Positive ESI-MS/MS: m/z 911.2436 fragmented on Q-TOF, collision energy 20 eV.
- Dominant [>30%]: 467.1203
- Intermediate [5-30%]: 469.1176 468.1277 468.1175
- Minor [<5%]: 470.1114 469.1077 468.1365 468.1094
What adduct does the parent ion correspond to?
[2M+Na]+
Formula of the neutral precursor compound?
C21H24N4O3S2
